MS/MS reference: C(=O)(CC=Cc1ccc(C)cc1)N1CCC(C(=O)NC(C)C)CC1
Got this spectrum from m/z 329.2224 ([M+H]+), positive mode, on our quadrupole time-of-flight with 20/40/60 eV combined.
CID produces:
84.081:18[C5H10N+] 91.054:18[C7H7+] 112.076:55[C6H10NO+] 115.054:6[C9H7+] 116.062:11[C9H8+] 131.086:37[C10H11+] 171.150:13[C9H19N2O+] 329.223:100[C20H29N2O2+]
Ion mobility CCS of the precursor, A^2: 188.5
